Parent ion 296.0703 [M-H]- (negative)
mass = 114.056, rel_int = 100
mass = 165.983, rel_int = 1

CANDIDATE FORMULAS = C15H11F4NO (-0.3 ppm), C11H17ClFNO5 (-1.2 ppm), C14H16ClNO4 (+2.7 ppm), C5H15ClF3N7S (+8.6 ppm); 47 CHNOPSFCl formulas within 10 ppm
FORMULA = C14H16ClNO4
FRAGMENTS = 114.056 C5H8NO2-
SMILES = COc1ccc(CC(=O)N2CCCC2C(=O)O)c(Cl)c1
INSTRUMENT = Bruker timsTOF Pro 2
COLLISION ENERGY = 40 eV
